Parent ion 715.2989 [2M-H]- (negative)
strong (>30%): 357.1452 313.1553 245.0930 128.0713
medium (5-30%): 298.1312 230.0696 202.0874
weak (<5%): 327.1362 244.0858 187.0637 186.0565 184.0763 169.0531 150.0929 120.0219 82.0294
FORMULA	C19H22N2O5
FRAGMENTS	357.1452 C19H21N2O5-, 245.0930 C13H13N2O3-, 128.0713 C6H10NO2-
NAME	1-{3-[5-(4-methoxyphenyl)-1,3-oxazol-2-yl]propanoyl}-3-methylpyrrolidine-3-carboxylic acid
SMILES	COc1ccc(-c2cnc(CCC(=O)N3CCC(C)(C(=O)O)C3)o2)cc1
INSTRUMENT	Bruker timsTOF Pro 2
COLLISION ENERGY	60 eV
CCS	252.3
